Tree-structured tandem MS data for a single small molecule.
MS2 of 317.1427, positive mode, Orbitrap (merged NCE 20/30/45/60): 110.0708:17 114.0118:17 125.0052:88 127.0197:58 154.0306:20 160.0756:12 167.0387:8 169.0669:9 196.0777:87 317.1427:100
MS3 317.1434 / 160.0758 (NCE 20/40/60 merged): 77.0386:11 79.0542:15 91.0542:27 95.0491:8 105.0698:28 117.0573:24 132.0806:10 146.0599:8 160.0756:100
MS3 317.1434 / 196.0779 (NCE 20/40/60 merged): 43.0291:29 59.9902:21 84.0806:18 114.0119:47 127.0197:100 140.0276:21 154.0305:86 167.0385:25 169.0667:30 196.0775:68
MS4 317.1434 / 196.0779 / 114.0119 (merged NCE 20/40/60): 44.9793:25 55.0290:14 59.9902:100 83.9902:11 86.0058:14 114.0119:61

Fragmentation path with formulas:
C16H21N4OS+, minus C8H9O gives C8H12N4S+
Adduct: [M+H]+
Formula: C16H20N4OS
Smiles: CCCCc1nnc2sc(COc3ccc(C)c(C)c3)nn12
